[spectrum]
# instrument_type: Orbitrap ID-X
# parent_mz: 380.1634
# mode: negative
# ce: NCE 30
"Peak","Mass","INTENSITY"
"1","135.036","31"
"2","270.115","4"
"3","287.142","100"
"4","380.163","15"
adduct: [M-H]-
fragments: 287.142 C14H16FN6-; 270.115 C14H13FN5-
formula: C19H20FN7O
smiles: Fc1ccc(Nc2nc(NN=Cc3ccco3)nc(N3CCCCC3)n2)cc1
name: N-(4-fluorophenyl)-4-[(2E)-2-(furan-2-ylmethylidene)hydrazinyl]-6-(piperidin-1-yl)-1,3,5-triazin-2-amine
